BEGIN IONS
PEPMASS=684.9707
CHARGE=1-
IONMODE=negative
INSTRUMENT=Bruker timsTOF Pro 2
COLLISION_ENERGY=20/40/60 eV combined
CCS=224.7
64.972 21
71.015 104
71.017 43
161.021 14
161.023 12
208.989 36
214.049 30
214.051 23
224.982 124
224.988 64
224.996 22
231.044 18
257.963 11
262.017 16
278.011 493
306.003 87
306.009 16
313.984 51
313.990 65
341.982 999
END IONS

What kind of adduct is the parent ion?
[2M-H]-
What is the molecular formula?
C11H9ClF3NO4S
Any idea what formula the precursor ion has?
C22H17Cl2F6N2O8S2-
SMILES:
O=C(O)C1CCN1S(=O)(=O)c1cc(C(F)(F)F)ccc1Cl
Identify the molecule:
1-[2-chloro-5-(trifluoromethyl)benzenesulfonyl]azetidine-2-carboxylic acid
